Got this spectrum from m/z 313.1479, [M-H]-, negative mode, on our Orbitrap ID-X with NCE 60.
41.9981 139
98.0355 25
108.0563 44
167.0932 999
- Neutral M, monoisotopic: 314.1554
- Which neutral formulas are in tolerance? C14H20F2N4O2 (-0.8 ppm), C15H24FN2O2P (-2.4 ppm), C10H27N4O3PS (+3.3 ppm), C13H27FO5S (-3.7 ppm); 17 CHNOPSFCl formulas within 5 ppm
- What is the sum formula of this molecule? C14H20F2N4O2
- Major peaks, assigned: 167.0932 C7H11N4O-; 108.0563 C5H6N3-; 41.9981 CNO-
- Informative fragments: 41.9981 = cyanate
- Groups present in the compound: amide, piperidine
- Candidate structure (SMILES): O=C(C1CCC(F)(F)CC1)N1CCCC(c2nc(=O)[nH][nH]2)C1
